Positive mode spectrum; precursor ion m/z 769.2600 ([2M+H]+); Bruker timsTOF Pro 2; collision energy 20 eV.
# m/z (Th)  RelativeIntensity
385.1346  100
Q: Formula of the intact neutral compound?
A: C19H20N4O3S
